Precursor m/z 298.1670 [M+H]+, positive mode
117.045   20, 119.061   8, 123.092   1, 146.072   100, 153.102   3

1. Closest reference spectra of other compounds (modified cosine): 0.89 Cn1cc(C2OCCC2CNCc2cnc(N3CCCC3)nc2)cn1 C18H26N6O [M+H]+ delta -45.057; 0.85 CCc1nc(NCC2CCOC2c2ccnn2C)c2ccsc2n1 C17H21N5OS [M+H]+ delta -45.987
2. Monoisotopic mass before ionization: 297.1590
3. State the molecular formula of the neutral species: C16H19N5O
4. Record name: N-{[(2R,3S)-2-(1-methyl-1H-pyrazol-5-yl)oxolan-3-yl]methyl}-1H-pyrrolo[2,3-c]pyridin-5-amine
5. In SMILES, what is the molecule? Cn1nccc1C1OCCC1CNc1cc2cc[nH]c2cn1
6. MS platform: Bruker timsTOF Pro 2
7. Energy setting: 40 eV
8. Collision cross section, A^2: 166.7
